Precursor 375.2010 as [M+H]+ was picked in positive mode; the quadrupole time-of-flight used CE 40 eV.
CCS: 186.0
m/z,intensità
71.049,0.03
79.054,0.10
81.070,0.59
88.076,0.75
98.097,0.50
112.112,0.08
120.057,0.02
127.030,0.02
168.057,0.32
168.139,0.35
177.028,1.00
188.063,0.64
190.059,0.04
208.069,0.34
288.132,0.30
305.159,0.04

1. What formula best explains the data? C17H25F3N4O2
2. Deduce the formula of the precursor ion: C17H26F3N4O2+
3. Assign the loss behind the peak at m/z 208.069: C10H17NO
4. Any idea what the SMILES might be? CCCC(=O)NC1CCC(N(C)C(=O)c2cnn(C)c2C(F)(F)F)CC1
5. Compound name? N-(4-butanamidocyclohexyl)-N,1-dimethyl-5-(trifluoromethyl)-1H-pyrazole-4-carboxamide
